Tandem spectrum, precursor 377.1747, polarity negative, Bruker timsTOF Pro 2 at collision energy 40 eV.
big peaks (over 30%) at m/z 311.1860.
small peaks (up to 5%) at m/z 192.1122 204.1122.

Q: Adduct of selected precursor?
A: [M+Cl]-
Q: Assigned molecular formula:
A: C19H26N4O2
Q: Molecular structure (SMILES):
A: c1ccc(CN2CCC(C(=O)NC(CO)c3ccnn3C)CC2)cc1
